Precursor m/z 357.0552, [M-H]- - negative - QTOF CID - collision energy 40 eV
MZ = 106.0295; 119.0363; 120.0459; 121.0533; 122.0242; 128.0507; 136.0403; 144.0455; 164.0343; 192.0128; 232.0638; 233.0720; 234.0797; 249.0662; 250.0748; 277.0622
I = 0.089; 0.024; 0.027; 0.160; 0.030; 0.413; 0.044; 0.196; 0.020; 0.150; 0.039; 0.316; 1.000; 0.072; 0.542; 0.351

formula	C17H14N2O5S
smiles	COc1ccc(C(=O)O)cc1NS(=O)(=O)c1cccc2cccnc12
